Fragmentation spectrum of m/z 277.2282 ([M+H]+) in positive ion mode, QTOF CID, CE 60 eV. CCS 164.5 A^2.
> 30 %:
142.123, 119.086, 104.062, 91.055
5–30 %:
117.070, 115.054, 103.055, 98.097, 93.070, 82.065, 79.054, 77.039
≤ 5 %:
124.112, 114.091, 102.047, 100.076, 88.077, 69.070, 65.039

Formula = C17H28N2O
Smiles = Cc1ccc(CNCC2CCN(CCO)CC2)c(C)c1
